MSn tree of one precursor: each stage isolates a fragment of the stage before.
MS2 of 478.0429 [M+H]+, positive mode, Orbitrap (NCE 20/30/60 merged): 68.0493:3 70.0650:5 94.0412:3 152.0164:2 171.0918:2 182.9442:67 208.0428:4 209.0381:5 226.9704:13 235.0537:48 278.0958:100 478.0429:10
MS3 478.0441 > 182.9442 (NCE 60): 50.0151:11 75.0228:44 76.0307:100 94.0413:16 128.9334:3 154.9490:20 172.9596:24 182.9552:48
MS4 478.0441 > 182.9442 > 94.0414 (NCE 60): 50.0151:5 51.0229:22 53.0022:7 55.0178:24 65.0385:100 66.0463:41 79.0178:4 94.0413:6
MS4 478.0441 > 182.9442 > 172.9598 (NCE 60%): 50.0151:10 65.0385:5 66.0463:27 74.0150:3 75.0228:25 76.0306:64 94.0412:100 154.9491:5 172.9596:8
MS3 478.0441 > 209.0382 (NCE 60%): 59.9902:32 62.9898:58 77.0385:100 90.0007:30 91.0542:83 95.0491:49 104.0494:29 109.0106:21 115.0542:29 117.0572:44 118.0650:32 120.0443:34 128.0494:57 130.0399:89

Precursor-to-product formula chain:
C20H21BrN3O4S+ -(C13H17N3O3S)-> C7H4BrO+
C20H21BrN3O4S+ -(C11H12BrNO2)-> C9H9N2O2S+
What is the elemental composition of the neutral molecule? C20H20BrN3O4S. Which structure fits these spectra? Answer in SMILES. O=C(OCCN1CCN(C2=NS(=O)(=O)c3ccccc32)CC1)c1ccccc1Br. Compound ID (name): 2-[4-(1,1-dioxido-1,2-benzisothiazol-3-yl)-1-piperazinyl]ethyl 2-bromobenzoate.
